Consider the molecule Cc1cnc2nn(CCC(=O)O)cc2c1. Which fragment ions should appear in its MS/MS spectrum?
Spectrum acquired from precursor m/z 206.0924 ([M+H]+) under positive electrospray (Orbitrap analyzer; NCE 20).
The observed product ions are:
134.0710:12[C7H8N3+] 206.0922:100[C10H12N3O2+]
